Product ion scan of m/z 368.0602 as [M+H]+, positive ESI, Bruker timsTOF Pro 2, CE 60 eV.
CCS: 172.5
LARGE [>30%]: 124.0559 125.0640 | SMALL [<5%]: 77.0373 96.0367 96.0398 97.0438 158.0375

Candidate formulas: C16H14FNO6S (+0.9 ppm), C16H17NO5S2 (-5.2 ppm), C11H18ClF3NO5P (-9.3 ppm), C9H14ClF4N5O2S (+9.9 ppm); 139 CHNOPSFCl formulas within 10 ppm. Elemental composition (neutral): C16H14FNO6S. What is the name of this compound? 7-[(4-fluorophenyl)(methyl)sulfamoyl]-2,3-dihydro-1,4-benzodioxine-5-carboxylic acid. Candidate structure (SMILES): CN(c1ccc(F)cc1)S(=O)(=O)c1cc2c(c(C(=O)O)c1)OCCO2.
